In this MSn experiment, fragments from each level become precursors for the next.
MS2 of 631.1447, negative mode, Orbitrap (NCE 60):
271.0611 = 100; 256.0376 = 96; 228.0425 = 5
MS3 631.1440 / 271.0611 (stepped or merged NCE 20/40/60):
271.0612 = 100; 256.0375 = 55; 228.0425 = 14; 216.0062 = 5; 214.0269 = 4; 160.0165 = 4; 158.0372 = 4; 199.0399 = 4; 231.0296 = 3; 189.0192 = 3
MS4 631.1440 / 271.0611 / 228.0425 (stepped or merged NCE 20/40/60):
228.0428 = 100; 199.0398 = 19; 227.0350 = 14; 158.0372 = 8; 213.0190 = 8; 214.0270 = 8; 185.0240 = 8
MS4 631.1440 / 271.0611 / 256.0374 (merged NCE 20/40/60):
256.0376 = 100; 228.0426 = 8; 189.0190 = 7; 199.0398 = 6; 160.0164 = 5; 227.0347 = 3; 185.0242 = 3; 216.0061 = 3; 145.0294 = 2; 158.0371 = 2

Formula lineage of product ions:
C27H32ClO15-, minus C12H21ClO10 gives C15H11O5-, minus C2H3O gives C13H8O4-
C27H32ClO15-, minus C12H21ClO10 gives C15H11O5-, minus CH3 gives C14H8O5-
The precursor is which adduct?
[M+Cl]-
What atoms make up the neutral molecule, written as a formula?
C27H32O15
Elucidated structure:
COc1cc(OC2OC(COC3OC(CO)C(O)C(O)C3O)C(O)C(O)C2O)c2c(c1)cc(O)c1c(=O)cc(C)oc12
Identify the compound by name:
Isorubrofusarin-6-O-|A-gentiobioside
